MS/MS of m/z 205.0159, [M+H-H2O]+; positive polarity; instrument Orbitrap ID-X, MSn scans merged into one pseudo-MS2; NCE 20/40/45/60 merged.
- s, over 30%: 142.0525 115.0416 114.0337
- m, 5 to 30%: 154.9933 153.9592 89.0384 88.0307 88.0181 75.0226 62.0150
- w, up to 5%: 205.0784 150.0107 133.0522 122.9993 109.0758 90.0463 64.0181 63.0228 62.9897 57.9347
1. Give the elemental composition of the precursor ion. C10H6ClN2O+
2. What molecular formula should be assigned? C10H7ClN2O2
3. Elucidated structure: O=C(O)c1ccn(-c2ccccc2Cl)n1
